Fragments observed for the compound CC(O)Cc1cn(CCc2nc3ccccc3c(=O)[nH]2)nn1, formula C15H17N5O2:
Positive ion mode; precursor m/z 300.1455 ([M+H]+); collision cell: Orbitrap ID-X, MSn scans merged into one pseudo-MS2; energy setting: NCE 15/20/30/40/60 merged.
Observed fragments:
51.0229 3
54.0338 23
65.0385 11
92.0493 16
95.0490 6
120.0442 8
130.0649 10
132.0442 3
155.0601 6
173.0708 100
300.1453 7
